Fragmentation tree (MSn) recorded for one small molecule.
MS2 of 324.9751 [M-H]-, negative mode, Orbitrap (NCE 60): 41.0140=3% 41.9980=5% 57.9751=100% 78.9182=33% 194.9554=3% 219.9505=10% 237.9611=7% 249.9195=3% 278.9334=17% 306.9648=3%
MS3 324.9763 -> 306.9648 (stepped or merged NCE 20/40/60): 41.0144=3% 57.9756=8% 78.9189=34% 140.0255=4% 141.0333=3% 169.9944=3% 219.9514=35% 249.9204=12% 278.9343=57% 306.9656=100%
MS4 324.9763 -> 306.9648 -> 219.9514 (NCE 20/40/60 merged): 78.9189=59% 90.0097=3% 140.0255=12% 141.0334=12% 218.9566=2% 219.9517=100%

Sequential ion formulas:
C11H10BrN4OS- -(H2O)-> C11H8BrN4S- -(C3H5NS)-> C8H3BrN3-
Which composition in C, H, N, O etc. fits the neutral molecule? C11H11BrN4OS. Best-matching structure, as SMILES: c1cc(N)c(-c2n[nH]c(SCC)nc2=O)cc1Br.
